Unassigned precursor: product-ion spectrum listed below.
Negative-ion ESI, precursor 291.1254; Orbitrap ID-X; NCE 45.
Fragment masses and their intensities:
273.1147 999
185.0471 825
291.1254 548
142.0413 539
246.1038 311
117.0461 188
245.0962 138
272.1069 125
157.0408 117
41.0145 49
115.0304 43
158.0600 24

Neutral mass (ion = [M-H]-): 291.1254 + 1.0073 = 292.1327 Da.
There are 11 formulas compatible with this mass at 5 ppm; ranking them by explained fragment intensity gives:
C17H16N4O +0.9 ppm, 100%
C13H21FO6 +1.6 ppm, 58%
C14H17FN4O2 -3.0 ppm, 53%
C9H17F5N4O +1.5 ppm, 49%
Only C17H16N4O explains m/z 142.0413, assigning it to C8H4N3-; C13H21FO6 does not.
The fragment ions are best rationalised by C17H16N4O (delta +0.9 ppm, RDBE 12).
Explained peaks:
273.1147 C17H13N4-, loss of water (H2O)
185.0471 C9H5N4O-, loss of C8H10
142.0413 C8H4N3-, loss of C9H11NO
We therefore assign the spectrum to Cc1cc(C)cc(C(=O)Nc2ccccc2-c2ncn[nH]2)c1, a compound of formula C17H16N4O.
